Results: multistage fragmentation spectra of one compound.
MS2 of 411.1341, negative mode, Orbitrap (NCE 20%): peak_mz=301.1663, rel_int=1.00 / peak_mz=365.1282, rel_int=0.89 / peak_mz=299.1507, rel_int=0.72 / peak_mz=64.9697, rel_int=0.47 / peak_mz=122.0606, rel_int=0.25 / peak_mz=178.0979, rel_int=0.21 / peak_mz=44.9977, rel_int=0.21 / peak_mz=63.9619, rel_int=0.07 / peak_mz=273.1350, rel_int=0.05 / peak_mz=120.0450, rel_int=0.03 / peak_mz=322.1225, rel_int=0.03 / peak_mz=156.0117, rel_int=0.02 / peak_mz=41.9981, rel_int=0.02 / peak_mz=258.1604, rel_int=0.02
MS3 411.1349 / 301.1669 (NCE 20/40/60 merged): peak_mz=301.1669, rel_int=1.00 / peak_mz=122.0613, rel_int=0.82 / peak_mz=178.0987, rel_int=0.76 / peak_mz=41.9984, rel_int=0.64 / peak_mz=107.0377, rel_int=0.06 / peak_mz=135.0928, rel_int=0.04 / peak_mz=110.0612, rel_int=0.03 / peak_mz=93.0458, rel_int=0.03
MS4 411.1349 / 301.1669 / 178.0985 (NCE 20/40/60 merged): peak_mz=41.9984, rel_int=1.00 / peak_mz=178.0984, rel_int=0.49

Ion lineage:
C17H23N4O6S-, minus CH2O4S gives C16H21N4O2-, minus C7H9NO gives C9H12N3O-
{"adduct": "[M+HCOO]-", "formula": "C16H22N4O4S", "smiles": "CC(C)Nc1ccc(C(=O)N2CC3(C2)C(C(N)=O)CCS3(=O)=O)cn1"}
